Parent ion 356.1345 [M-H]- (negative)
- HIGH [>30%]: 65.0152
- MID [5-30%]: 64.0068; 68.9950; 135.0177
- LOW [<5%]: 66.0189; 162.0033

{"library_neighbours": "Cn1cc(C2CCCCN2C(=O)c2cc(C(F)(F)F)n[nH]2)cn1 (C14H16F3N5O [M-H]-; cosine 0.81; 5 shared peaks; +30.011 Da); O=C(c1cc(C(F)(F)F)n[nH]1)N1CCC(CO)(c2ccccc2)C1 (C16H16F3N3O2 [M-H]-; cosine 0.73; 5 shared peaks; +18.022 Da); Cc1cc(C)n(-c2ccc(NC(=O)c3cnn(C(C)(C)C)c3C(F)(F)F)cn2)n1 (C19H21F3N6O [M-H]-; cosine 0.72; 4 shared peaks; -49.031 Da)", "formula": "C15H18F3N5O2", "fragments": "135.0177 C4H2F3N2-, 68.9950 CF3-, 64.0068 C3N2-", "smiles": "Cn1nccc1C1OCCCC1CNC(=O)c1cc(C(F)(F)F)n[nH]1", "instrument": "Bruker timsTOF Pro 2", "collision_energy": "60 eV", "ccs": "181.7"}
